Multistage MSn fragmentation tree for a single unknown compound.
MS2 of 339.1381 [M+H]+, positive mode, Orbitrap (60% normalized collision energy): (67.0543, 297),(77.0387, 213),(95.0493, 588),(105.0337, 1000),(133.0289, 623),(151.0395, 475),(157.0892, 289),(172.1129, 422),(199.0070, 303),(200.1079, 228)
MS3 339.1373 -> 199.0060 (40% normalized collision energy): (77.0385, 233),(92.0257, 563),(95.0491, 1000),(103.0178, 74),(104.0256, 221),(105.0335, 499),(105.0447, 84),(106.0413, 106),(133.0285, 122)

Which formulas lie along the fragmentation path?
C16H23N2O4S+ -(C8H16N2)-> C8H7O4S+
1. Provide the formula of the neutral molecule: C16H22N2O4S
2. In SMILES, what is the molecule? C=C1CCN(C(=O)c2ccc(OC)c(S(=O)(=O)N(C)C)c2)CC1
